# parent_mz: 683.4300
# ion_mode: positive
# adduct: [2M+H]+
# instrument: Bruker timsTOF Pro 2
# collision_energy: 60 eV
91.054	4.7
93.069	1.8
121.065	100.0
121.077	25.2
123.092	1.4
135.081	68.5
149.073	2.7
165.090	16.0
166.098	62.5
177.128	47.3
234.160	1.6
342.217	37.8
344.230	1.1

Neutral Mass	341.2103
Formula	C20H27N3O2
Precursor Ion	C40H55N6O4+
Fragments	342.217 C20H28N3O2+, 177.128 C12H17O+, 166.098 C8H12N3O+, 121.077 C7H9N2+, 121.065 C8H9O+
Smiles	c1cnccc1CN(C)C(=O)NC(c1ccccc1OC)C(C)(C)C
